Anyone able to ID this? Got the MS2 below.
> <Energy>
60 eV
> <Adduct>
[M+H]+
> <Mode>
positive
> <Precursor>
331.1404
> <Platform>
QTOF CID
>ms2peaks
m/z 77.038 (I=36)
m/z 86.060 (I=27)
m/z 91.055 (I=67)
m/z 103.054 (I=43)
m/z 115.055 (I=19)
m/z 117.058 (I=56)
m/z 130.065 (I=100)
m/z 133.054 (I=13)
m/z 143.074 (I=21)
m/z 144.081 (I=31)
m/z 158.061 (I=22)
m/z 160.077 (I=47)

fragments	91.055 C7H7+, 86.060 C4H8NO+, 77.038 C6H5+
diagnostic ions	77.038 = phenyl
formula	C16H18N4O4
rdbe	10
groups	carboxylic acid; amide; benzene ring; morpholine
smiles	Cc1cccc(-n2cc(C(=O)N3CCOCC3CC(=O)O)nn2)c1
